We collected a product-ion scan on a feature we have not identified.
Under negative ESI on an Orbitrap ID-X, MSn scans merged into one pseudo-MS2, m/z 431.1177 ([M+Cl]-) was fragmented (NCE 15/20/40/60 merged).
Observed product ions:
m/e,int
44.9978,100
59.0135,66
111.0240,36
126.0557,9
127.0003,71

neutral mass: 396.1485
fragments: 111.0240 C9H3-; 59.0135 C2H3O2-; 44.9978 CHO2-
diagnostic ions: 59.0135 = acetate or sugar cross-ring ion
formula: C22H21FN2O4
rdbe: 13
groups: ester; amide; methoxy; benzene ring; indole; pyrrolidine; aryl fluoride
smiles: COC(=O)C1CC(Oc2ccccc2F)CN1C(=O)Cc1c[nH]c2ccccc12
